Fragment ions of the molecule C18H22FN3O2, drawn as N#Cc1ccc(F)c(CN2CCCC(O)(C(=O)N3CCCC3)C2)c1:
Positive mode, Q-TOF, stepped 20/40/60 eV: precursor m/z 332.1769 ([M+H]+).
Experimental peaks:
dominant [>30%]:
332.177 [C18H23FN3O2+] 134.041 [C8H5FN+]
intermediate [5-30%]:
243.093 [C14H12FN2O+] 233.109 [C13H14FN2O+] 107.030 [C7H4F+] 98.060 [C5H8NO+] 72.081 [C4H10N+]
minor [<5%]:
314.167 [C18H21FN3O+] 163.067 [C9H8FN2+]
CCS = 180.6
